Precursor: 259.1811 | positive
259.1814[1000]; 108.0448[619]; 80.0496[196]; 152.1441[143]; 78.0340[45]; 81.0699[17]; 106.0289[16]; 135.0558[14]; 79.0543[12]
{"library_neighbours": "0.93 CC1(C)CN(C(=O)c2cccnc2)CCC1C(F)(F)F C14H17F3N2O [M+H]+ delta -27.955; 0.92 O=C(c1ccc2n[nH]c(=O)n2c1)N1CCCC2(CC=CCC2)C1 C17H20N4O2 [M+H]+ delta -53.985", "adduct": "[M+H]+", "candidate_formulas": "C16H22N2O (+2.4 ppm), C15H27ClO (-4.7 ppm), C9H19FN8 (+8.3 ppm); 7 CHNOPSFCl formulas within 10 ppm", "formula": "C16H22N2O", "fragments": "152.1441 C10H18N+, 108.0448 C6H6NO+, 80.0496 C5H6N+, 78.0340 C5H4N+", "smiles": "O=C(c1cccnc1)N1CCC(CC2CCCC2)C1", "instrument": "Bruker timsTOF Pro 2", "collision_energy": "stepped 20/40/60 eV", "ccs": "174.3"}
